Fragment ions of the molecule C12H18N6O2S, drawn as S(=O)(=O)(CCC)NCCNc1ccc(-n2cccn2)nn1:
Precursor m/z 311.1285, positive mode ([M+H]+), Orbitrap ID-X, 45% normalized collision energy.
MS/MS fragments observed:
**abundant, above 30% of base peak** 188.0930 [C9H10N5+]
**less abundant, 5-30%** 44.0495 [C2H6N+] 120.0555 [C6H6N3+] 162.0773 [C7H8N5+] 174.0775 [C8H8N5+] 175.0853 [C8H9N5+] 311.1286 [C12H19N6O2S+]
**low abundance, below 5%** 161.0822
